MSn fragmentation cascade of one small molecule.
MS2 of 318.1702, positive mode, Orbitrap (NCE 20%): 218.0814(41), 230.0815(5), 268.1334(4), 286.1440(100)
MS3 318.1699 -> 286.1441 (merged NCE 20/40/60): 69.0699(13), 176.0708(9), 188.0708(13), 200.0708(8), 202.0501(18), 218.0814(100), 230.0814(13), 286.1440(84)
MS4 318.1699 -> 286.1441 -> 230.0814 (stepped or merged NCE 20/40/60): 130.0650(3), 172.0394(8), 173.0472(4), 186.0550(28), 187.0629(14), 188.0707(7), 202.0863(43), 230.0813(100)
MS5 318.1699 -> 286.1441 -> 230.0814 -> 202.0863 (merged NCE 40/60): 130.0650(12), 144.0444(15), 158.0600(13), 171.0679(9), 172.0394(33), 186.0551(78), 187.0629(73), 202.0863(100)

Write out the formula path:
C18H24NO4+ -(CH4O)-> C17H20NO3+ -(C4H8)-> C13H12NO3+ -(CO)-> C12H12NO2+
Question: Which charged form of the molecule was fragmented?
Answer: [M+H]+
Question: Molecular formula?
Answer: C18H23NO4
Question: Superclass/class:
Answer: Organoheterocyclic compounds > Furopyridines
Question: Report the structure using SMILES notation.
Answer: COc1c2c(nc3occc13)C(CC=C(C)C)(OC)C(O)CC2
Question: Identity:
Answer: Haplophyllidine
